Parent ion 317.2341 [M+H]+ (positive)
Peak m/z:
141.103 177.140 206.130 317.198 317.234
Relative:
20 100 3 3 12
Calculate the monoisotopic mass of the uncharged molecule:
316.2263
Formula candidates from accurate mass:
C18H28N4O (+1.6 ppm), C17H33ClN2O (-4.2 ppm), C17H32O5 (+5.8 ppm); 10 CHNOPSFCl formulas within 10 ppm
Suggest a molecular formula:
C18H28N4O
What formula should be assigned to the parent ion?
C18H29N4O+
functional_groups:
primary amine; aniline nitrogen; urea; benzene ring
Give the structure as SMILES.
NCC1CCC(NC(=O)N2CCCN(c3ccccc3)CC2)C1
What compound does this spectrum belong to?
N-[3-(aminomethyl)cyclopentyl]-4-phenyl-1,4-diazepane-1-carboxamide
Instrument:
Bruker timsTOF Pro 2
Collision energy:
20 eV
Collision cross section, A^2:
169.5
